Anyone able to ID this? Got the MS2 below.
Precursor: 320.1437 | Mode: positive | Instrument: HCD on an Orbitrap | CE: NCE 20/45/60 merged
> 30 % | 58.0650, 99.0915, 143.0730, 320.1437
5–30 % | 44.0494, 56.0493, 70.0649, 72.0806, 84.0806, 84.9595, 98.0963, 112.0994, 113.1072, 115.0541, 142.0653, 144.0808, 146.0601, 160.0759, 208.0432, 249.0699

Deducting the [M+H]+ adduct from the precursor gives 320.1437 - 1.0073 = 319.1364 Da.
At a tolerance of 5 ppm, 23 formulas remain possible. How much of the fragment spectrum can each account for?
C11H16F3N7O -1.3 ppm, 85%
C14H15F2N7 +2.3 ppm, 91%
C16H21N3O2S +3.1 ppm, 98%
C16H21N3O2S is favoured by the fragmentation data (+3.1 ppm; RDBE 8).
Here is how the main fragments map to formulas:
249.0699 C12H13N2O2S+, loss of C4H9N
143.0730 C10H9N+, loss of C6H13N2O2S
112.0994 C6H12N2+, loss of C10H10NO2S
99.0915 C5H11N2+, loss of C11H11NO2S
72.0806 C4H10N+, loss of C12H12N2O2S
70.0649 C4H8N+, loss of C12H14N2O2S
58.0650 C3H8N+, loss of C13H14N2O2S
Fragment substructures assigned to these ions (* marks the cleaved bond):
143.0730 *c1cccc2cncc(C)c12
112.0994 *N1CCCNCC1C
99.0915 *C1CNCCCN1*
Assign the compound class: Organoheterocyclic compounds > Isoquinolines and derivatives
Assigned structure Cc1cncc2cccc(S(=O)(=O)N3CCCNCC3C)c12; molecular formula C16H21N3O2S.
Stereochemical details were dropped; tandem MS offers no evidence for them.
